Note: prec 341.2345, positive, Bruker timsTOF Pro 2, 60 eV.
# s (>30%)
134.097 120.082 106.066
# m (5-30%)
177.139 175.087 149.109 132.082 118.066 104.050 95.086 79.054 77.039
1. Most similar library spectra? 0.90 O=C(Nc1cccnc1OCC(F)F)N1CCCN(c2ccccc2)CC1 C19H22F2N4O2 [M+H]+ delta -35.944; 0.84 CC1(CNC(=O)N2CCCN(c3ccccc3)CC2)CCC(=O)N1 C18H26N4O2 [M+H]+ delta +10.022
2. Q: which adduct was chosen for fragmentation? [M+H]+
3. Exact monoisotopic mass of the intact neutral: 340.2263
4. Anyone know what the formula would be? C20H28N4O
5. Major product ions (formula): 175.087 C10H11N2O+, 149.109 C9H13N2+, 134.097 C9H12N+, 132.082 C9H10N+, 120.082 C8H10N+, 118.066 C8H8N+, 106.066 C7H8N+, 77.039 C6H5+
6. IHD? 9
7. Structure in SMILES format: N#CC1CCC(CNC(=O)N2CCCN(c3ccccc3)CC2)CC1
